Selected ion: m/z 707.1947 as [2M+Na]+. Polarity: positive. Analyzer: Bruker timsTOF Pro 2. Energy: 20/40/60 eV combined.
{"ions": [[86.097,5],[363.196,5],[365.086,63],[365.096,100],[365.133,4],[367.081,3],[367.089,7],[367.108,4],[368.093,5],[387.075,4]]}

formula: C18H18N2O3S
smiles: O=C(Cc1c[nH]c2c(C)cccc12)NC(CC(=O)O)c1cccs1
name: 3-[2-(7-methyl-1H-indol-3-yl)acetamido]-3-(thiophen-2-yl)propanoic acid
